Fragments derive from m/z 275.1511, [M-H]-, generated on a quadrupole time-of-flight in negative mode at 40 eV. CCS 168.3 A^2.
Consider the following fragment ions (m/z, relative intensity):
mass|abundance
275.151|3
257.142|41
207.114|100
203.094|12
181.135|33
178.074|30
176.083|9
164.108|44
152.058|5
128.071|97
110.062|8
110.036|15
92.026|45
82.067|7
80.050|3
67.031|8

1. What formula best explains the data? C14H20N4O2
2. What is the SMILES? C1CC1CNC(=O)C1(NC(=O)c2cc[nH]n2)CCCC1
